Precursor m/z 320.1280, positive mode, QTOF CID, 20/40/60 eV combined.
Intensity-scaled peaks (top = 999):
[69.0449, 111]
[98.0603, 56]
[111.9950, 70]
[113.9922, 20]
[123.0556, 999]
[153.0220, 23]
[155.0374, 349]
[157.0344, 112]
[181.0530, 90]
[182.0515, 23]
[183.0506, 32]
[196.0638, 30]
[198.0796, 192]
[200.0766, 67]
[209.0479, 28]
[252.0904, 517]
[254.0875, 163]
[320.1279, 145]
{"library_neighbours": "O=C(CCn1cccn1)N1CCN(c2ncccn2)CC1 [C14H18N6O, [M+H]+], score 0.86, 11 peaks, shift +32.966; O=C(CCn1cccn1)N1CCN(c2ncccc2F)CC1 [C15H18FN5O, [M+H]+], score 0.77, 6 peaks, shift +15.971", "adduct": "[M+H]+", "formula": "C15H18ClN5O", "fragments": "252.0904 C12H15ClN3O+, 198.0796 C9H13ClN3+, 155.0374 C7H8ClN2+, 123.0556 C6H7N2O+, 69.0449 C3H5N2+", "smiles": "O=C(CCn1cccn1)N1CCN(c2ccc(Cl)cn2)CC1"}
